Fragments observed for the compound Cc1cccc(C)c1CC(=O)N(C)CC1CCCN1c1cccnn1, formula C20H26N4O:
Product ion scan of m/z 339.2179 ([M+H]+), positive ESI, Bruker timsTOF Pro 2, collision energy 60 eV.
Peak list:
m/z:81.0456; intensity:10; assignment:C4H5N2+ | m/z:91.0553; intensity:10; assignment:C7H7+ | m/z:96.0562; intensity:4; assignment:C4H6N3+ | m/z:103.0548; intensity:3; assignment:C8H7+ | m/z:107.0611; intensity:3; assignment:C6H7N2+ | m/z:108.0566; intensity:52; assignment:C5H6N3+ | m/z:117.0702; intensity:3; assignment:C9H9+ | m/z:119.0863; intensity:46; assignment:C9H11+ | m/z:120.0566; intensity:30; assignment:C6H6N3+ | m/z:133.0667; intensity:4; assignment:C9H9O+ | m/z:134.0723; intensity:21; assignment:C7H8N3+ | m/z:162.1033; intensity:100; assignment:C9H12N3+
